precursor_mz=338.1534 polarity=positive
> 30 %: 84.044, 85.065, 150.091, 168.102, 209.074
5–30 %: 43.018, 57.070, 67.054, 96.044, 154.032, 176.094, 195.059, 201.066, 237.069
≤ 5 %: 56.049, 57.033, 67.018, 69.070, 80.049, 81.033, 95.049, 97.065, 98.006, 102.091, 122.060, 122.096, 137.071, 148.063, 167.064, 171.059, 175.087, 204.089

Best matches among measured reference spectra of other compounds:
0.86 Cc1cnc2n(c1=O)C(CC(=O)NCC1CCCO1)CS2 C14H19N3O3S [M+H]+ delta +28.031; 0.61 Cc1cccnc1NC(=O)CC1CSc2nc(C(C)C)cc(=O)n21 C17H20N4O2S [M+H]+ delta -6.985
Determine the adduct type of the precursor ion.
[M+H]+
Exact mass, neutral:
337.1460
What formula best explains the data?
C16H23N3O3S
Annotated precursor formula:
C16H24N3O3S+
What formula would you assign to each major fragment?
209.074 C10H13N2OS+; 168.102 C9H14NO2+; 150.091 C9H12NO+; 85.065 C5H9O+; 84.044 C4H6NO+
What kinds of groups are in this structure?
amide, thioether, pyrimidine
Proposed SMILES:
CC(C)c1cc(=O)n2c(n1)SCC2CC(=O)NCC1CCCO1
Which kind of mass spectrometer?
Orbitrap ID-X
Which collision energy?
NCE 60
